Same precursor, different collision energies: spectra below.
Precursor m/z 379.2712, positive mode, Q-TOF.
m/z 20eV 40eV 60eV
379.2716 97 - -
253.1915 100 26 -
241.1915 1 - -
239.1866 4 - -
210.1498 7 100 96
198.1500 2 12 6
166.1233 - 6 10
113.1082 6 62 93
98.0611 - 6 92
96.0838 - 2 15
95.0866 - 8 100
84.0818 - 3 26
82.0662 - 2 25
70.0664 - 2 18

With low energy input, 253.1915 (C14H25N2O2+) is the prominent product ion; with high energy input, 95.0866 (C7H11+) is.
How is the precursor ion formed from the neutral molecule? [M+H]+
Which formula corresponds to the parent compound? C20H34N4O3
Assigned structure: CC(C)(C)c1nc(CN2CCCN(C(=O)C(O)C3CCCCC3)CC2)no1
